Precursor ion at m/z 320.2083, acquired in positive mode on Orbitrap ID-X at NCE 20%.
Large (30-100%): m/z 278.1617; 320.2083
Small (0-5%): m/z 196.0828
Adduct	[M+H]+
Candidate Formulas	C16H25N5O2 (+0.6 ppm), C13H26FN5O3 (-3.0 ppm), C15H29NO6 (+4.8 ppm); 7 CHNOPSFCl formulas within 5 ppm
Formula	C16H25N5O2
Fragments	278.1617 C13H20N5O2+
Rdbe	7
Name	8-(cyclohexylamino)-7-isopropyl-1,3-dimethyl-3,7-dihydro-1H-purine-2,6-dione
Smiles	CC(C)n1c(NC2CCCCC2)nc2c1c(=O)n(C)c(=O)n2C
